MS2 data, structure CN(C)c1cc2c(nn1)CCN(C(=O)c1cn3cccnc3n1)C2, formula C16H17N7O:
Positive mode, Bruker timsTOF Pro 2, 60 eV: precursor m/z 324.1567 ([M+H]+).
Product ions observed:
m/e	Rel. Int.
120.056	24
122.071	21
134.072	22
146.035	28
150.102	25
163.098	67
176.106	10
177.114	100
CCS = 177.8
